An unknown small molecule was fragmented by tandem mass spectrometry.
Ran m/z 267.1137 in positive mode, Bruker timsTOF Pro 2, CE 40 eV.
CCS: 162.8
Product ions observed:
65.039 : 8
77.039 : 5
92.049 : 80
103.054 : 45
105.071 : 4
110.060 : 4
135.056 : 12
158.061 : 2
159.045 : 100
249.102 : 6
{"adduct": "[M+H]+", "formula": "C16H14N2O2", "smiles": "Cc1ccc2oc(C(=O)Nc3cccc(C)n3)cc2c1"}
